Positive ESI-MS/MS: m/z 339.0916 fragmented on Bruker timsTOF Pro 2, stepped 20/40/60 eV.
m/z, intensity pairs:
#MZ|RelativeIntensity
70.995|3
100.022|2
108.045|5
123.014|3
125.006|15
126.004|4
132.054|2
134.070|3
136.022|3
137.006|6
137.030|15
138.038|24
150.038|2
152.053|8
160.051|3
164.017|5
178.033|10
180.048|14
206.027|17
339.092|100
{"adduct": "[M+H]+", "formula": "C17H14N4O2S", "smiles": "Cc1ccc(-c2nc(C)c(C(=O)Nc3ccc4c[nH]nc4c3)s2)o1", "name": "N-(2H-indazol-6-yl)-4-methyl-2-(5-methylfuran-2-yl)-1,3-thiazole-5-carboxamide"}
